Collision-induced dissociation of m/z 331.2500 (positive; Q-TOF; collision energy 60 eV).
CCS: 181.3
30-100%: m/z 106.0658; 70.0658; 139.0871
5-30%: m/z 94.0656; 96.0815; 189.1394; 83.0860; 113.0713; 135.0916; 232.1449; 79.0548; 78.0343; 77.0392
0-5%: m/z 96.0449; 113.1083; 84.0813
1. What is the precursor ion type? [M+H]+
2. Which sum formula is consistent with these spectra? C19H30N4O
3. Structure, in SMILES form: O=C(NC1CCCCC1)NC1CCN(CCc2ccncc2)CC1
